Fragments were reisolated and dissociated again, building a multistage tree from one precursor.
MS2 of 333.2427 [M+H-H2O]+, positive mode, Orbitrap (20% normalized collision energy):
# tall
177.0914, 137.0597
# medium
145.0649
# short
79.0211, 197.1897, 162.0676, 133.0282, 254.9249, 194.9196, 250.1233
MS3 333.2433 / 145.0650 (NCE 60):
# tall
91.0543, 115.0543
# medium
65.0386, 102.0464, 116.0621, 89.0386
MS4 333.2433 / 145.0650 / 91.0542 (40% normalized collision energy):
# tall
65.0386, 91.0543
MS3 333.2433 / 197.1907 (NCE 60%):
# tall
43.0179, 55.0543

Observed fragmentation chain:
C21H33O3+, minus C11H24O2 gives C10H9O+, minus C3H2O gives C7H7+
C21H33O3+, minus C8H8O2 gives C13H25O+
{"formula": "C21H34O4", "class": "Benzenoids > Phenols > Methoxyphenols", "np_class": "Polyketides; Aromatic polyketides", "name": "10-Gingerol", "smiles": "COc1cc(CCC(=O)CC(O)CCCCCCCCC)ccc1O", "reported_from": "Zingiber officinale, Zingiber zerumbet"}
